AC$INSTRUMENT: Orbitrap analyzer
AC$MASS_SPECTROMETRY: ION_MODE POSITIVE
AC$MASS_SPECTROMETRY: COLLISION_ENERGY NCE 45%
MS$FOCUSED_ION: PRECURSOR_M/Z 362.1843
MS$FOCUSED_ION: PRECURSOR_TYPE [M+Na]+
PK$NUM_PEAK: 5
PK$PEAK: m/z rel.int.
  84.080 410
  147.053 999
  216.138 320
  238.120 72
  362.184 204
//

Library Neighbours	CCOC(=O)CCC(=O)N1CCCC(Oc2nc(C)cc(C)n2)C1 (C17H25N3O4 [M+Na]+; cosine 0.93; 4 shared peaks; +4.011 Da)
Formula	C20H25N3O2
Precursor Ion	C20H25N3NaO2+
Fragments	216.138 C14H18NO+; 147.053 C6H8N2NaO+; 84.080 C5H10N+
Diagnostic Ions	84.080 = tetrahydropyridinium (piperidine type)
Smiles	C1CCN(C(=O)CCc2ccccc2)CC1Oc1nc(C)cc(C)n1
